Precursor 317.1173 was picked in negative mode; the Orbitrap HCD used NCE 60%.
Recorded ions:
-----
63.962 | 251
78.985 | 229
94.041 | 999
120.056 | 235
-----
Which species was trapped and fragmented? [M-H]-. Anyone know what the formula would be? C16H19ClN4O. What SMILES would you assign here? CC(c1ccc(Cl)cc1)N(C)C(=O)C1CCc2n[nH]nc2C1.
